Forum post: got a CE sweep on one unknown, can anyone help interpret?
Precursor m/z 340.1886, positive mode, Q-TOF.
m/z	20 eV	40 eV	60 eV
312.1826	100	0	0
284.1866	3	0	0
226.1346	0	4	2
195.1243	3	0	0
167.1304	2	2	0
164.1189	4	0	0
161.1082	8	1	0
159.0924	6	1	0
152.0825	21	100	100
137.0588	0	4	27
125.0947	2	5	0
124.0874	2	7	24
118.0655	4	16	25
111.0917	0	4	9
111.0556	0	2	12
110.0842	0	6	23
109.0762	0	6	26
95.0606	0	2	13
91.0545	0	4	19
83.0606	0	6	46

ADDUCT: [M+H]+
FRAGMENTS: 152.0825 C7H10N3O+; 124.0874 C6H10N3+; 110.0842 C6H10N2+; 109.0762 C6H9N2+; 95.0606 C5H7N2+; 91.0545 C7H7+
FORMULA: C17H21N7O
SMILES: Cc1ccc(-c2nnn(C(C)C(=O)Nc3c(C)nn(C)c3C)n2)cc1
